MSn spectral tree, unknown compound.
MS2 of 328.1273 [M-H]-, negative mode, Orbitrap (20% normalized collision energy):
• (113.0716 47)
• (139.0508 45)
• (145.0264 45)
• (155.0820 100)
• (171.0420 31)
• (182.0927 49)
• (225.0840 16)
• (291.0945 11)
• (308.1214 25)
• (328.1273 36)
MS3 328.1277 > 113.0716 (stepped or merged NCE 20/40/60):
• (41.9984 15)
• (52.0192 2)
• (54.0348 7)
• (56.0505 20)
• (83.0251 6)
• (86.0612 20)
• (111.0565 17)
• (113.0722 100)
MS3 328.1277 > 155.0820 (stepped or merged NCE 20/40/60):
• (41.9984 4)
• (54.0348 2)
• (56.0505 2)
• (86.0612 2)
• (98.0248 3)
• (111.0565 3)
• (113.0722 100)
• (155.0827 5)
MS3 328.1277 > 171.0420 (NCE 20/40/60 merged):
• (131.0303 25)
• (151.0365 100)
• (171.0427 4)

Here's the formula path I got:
C15H17F3N3O2- -(C10H8F3NO)-> C5H9N2O-
C15H17F3N3O2- -(C8H6F3N)-> C7H11N2O2-
C15H17F3N3O2- -(C6H11N3O2)-> C9H6F3-
Question: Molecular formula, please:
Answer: C15H18F3N3O2
Question: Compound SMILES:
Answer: NC(CC(=O)NCC(=O)NC1CC1)Cc1cc(F)c(F)cc1F
